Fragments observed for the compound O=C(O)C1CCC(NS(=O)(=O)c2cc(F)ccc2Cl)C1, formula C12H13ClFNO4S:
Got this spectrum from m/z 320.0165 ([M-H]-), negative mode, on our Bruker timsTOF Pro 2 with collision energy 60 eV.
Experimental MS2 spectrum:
strong (>30%): 77.9657 108.0257 144.0025
medium (5-30%): 88.0191 207.9644
